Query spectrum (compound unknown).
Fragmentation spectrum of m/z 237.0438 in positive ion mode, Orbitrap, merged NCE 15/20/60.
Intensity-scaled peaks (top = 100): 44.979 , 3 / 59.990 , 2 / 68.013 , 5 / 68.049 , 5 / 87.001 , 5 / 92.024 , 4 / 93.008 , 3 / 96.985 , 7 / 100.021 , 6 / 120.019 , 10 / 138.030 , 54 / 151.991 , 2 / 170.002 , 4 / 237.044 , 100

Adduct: [M+H]+
Neutral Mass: 236.0368
Precursor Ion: C9H9N4O2S+
Formula: C9H8N4O2S
Rdbe: 8
Groups: carboxylic acid, imidazole
Smiles: O=C(O)c1cn(-c2nc(C3CC3)ns2)cn1
